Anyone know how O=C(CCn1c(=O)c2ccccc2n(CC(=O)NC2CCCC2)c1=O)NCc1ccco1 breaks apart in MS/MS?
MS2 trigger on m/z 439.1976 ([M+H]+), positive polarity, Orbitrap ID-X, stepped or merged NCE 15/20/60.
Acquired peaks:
53.0383 11 C4H5+
81.0330 91 C5H5O+
86.0960 9 C5H12N+
110.0596 9 C6H8NO+
132.0441 33 C8H6NO+
150.0546 9 C8H8NO2+
175.0500 43 C9H7N2O2+
202.0608 12 C10H8N3O2+
203.0448 62 C10H7N2O3+
342.1448 80 C18H20N3O4+
354.1083 100 C18H16N3O5+
439.1975 22 C23H27N4O5+
